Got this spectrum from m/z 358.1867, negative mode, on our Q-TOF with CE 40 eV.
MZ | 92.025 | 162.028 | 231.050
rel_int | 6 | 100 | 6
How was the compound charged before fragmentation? [M-H]-. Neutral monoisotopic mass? 359.1933. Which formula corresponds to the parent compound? C16H24F3N5O. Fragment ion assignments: 231.050 C8H6F3N4O-, 162.028 C5H3F3N3-, 92.025 C4H2N3-. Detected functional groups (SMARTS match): urea; pyrimidine; trifluoromethyl. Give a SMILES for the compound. C1CCN(C(=O)NCCNc2nccc(C(F)(F)F)n2)CCC1(C)C.
